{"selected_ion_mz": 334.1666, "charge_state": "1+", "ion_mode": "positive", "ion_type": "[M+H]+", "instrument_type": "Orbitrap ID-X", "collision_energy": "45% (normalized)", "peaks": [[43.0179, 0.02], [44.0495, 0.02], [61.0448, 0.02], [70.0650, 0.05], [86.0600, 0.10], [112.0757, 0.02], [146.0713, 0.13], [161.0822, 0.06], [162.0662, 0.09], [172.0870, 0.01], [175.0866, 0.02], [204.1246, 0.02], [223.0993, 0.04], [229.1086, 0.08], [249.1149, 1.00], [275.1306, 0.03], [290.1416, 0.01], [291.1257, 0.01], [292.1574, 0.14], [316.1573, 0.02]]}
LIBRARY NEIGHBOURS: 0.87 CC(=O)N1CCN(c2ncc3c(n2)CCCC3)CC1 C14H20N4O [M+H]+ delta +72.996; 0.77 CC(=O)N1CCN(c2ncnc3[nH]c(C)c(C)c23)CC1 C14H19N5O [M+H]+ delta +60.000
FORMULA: C16H20FN5O2
PRECURSOR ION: C16H21FN5O2+
FRAGMENTS: 292.1574 C14H19FN5O+; 249.1149 C12H14FN4O+; 229.1086 C12H13N4O+; 146.0713 C8H8N3+; 86.0600 C4H8NO+
SMILES: CC(=O)N1CCN(c2cc(-c3noc(C(C)(C)F)n3)ccn2)CC1
